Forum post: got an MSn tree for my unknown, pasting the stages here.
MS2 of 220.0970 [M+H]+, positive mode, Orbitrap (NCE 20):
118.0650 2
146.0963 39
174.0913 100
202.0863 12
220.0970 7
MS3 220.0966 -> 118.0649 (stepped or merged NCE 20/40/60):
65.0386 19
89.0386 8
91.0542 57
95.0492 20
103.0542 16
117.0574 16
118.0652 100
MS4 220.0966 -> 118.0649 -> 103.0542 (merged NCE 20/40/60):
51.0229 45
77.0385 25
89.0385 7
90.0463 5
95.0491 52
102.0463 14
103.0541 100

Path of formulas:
C12H14NO3+ -(C4H6O3)-> C8H8N+ -(HN)-> C8H7+
formula: C12H13NO3
smiles: O=C(O)CN1C(=O)CCCc2ccccc21
